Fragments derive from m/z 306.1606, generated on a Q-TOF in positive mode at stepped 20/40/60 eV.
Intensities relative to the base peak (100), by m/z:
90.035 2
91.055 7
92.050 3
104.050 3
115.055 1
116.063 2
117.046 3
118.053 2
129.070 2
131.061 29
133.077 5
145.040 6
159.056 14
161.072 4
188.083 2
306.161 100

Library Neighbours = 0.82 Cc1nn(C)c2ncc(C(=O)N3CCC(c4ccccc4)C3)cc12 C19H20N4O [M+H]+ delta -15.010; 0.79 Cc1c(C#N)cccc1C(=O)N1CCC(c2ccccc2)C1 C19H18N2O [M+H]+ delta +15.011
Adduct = [M+H]+
Candidate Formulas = C19H19N3O (+1.7 ppm), C16H20FN3O2 (-2.1 ppm), C8H22ClF2N7O (-3.0 ppm), C9H20FN9S (-4.3 ppm), C14H19F4N3 (+5.9 ppm); 23 CHNOPSFCl formulas within 10 ppm
Formula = C19H19N3O
Diagnostic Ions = 91.055 = benzyl/tropylium
Smiles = Cn1cnc2cccc(C(=O)N3CCC(c4ccccc4)C3)c21
